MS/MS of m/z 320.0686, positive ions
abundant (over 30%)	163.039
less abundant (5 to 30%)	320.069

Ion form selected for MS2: [M+H]+
Molecular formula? C16H14ClNO4
Precursor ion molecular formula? C16H15ClNO4+
Assign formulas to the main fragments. 163.039 C9H7O3+
Proposed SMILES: COc1ccc(Cl)cc1NC(=O)c1ccc2c(c1)OCCO2
Which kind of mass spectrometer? Orbitrap ID-X
Energy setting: NCE 15%
